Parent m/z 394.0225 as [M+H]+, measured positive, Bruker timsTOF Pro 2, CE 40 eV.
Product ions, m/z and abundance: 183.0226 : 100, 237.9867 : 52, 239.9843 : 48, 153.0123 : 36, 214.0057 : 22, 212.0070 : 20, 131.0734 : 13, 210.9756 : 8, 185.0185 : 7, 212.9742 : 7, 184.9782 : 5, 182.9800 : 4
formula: C16H16BrN3O2S
fragments: 237.9867 C10H9BrNO+, 212.0070 C9H11BrN+, 183.0226 C7H7N2O2S+, 182.9800 C8H8Br+, 153.0123 C6H5N2OS+, 131.0734 C9H9N+
smiles: Cc1ccc2c(c1Br)CN(C(=O)Nc1nc3c(s1)COCC3)C2
